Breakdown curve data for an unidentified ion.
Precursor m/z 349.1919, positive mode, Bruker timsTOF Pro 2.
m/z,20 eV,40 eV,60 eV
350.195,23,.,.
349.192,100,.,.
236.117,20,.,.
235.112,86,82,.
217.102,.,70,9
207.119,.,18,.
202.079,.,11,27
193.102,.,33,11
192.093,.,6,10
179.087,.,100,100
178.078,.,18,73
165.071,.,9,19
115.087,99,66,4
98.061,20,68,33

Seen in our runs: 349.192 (C22H25N2O2+) tops the low-energy scan, 179.087 (C14H11+) tops the high-energy scan.
{"adduct": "[M+H]+", "formula": "C22H24N2O2", "smiles": "O=C1CCC(NC(=O)CCCc2ccc3c(c2)-c2ccccc2C3)CN1"}
